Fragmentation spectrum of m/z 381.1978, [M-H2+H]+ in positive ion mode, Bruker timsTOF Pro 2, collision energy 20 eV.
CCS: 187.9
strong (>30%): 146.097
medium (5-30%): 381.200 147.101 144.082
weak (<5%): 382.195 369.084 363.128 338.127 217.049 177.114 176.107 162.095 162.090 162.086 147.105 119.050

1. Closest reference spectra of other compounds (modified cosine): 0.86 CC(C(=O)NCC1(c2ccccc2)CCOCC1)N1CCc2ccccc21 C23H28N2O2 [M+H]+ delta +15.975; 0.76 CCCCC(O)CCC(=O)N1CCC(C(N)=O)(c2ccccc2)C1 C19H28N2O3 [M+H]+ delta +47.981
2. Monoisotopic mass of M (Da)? 382.2057
3. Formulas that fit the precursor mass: C23H27FN2O2 (+1.4 ppm), C13H31ClN8OS (+8.3 ppm), C21H35O2PS (-8.8 ppm); 55 CHNOPSFCl formulas within 10 ppm
4. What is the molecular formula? C23H27FN2O2
5. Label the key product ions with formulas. 146.097 C10H12N+
6. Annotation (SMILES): CC(C(=O)NCC1(c2ccc(F)cc2)CCOCC1)N1CCc2ccccc21
